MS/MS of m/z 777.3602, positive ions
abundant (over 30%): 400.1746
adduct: [2M+Na]+
neutral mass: 377.1852
formula: C21H23N5O2
precursor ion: C42H46N10NaO4+
rdbe: 13
instrument: Bruker timsTOF Pro 2
collision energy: 40 eV
ccs: 279.8
